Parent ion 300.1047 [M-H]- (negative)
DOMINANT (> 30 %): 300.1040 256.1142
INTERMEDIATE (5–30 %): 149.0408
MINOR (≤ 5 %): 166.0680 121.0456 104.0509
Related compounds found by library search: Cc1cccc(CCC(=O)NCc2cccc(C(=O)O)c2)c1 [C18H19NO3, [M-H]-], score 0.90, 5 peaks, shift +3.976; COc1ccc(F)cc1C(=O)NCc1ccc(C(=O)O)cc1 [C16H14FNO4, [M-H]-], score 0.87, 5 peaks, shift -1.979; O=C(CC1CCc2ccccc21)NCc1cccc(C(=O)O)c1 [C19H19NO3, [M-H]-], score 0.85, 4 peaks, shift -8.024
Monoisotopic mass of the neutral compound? 301.1114
Formula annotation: C17H16FNO3
Main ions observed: 256.1142 C16H15FNO-, 149.0408 C9H6FO-
Substructures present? carboxylic acid, amide, benzene ring, aryl fluoride
What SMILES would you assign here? C(NC(=O)CCc1ccc(F)cc1)c1ccc(C(=O)O)cc1
Which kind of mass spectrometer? Bruker timsTOF Pro 2
Energy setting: 20 eV
CCS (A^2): 183.3
